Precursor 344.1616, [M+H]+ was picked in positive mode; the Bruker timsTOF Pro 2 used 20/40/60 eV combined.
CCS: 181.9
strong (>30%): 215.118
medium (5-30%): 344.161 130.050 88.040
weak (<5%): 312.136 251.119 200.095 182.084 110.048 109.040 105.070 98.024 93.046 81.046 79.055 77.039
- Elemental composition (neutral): C18H21N3O4
- Any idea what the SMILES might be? c1ccc(Oc2ncccc2NC(=O)CCNC(=O)OC)c(C)c1C
- Name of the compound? methyl N-(2-{[2-(2,3-dimethylphenoxy)pyridin-3-yl]carbamoyl}ethyl)carbamate
